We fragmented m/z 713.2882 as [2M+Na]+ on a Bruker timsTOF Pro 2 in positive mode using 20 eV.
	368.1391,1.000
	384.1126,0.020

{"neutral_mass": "345.1489", "formula": "C18H20FN3O3"}
